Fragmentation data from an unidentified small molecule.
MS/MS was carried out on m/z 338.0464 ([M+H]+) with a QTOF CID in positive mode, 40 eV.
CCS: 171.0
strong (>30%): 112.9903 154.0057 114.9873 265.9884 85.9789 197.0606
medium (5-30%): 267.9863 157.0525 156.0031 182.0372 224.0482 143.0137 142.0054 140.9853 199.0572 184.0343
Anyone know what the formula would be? C15H13Cl2N3O2. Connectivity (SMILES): CCC1CN(C(=O)c2ncncc2Cl)c2cccc(Cl)c2O1. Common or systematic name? 8-chloro-4-(5-chloropyrimidine-4-carbonyl)-2-ethyl-3,4-dihydro-2H-1,4-benzoxazine.
